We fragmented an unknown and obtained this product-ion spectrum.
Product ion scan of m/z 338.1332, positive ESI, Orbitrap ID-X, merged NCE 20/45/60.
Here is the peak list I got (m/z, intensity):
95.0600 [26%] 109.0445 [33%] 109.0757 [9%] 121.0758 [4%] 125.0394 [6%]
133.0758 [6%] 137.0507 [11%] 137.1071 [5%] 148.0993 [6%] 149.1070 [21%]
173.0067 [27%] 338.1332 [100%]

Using [M+H]+, the arithmetic 338.1332 - 1.0073 gives 337.1259 Da for M.
Exam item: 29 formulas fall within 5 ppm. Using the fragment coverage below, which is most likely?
C16H20FN3O2S -0.3 ppm, 100%
C13H21F2N3O3S -3.7 ppm, 100%
C11H15F4N7O -4.4 ppm, 100%
Both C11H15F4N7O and C16H20FN3O2S rationalize the MS/MS pattern to the same extent, and the correct formula is C16H20FN3O2S (-0.3 ppm, RDBE 8).
Breaking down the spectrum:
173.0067 C7H6FO2S+, loss of C9H15N3
149.1070 C9H13N2+, loss of C7H8FNO2S
109.0757 C6H9N2+, loss of C10H12FNO2S
109.0445 C7H6F+, loss of C9H15N3O2S; fluorobenzyl
95.0600 C5H7N2+, loss of C11H14FNO2S
Solution: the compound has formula C16H20FN3O2S and SMILES Cc1cc(F)ccc1S(=O)(=O)N1CCCC(c2cnn(C)c2)C1.
